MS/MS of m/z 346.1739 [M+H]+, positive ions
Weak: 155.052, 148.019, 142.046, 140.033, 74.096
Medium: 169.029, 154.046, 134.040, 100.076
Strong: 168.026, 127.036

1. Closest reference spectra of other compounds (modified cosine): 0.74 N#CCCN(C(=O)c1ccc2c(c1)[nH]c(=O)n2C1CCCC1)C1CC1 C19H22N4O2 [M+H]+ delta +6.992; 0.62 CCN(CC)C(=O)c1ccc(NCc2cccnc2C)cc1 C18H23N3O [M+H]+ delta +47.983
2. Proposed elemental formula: C16H22F3N3O2
3. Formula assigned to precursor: C16H23F3N3O2+
4. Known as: 2-{ethyl[methyl(propan-2-yl)carbamoyl]amino}-N-[2-(trifluoromethyl)phenyl]acetamide
5. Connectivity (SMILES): CCN(CC(=O)Nc1ccccc1C(F)(F)F)C(=O)N(C)C(C)C
6. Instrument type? Bruker timsTOF Pro 2
7. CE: 60 eV
8. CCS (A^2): 176.2
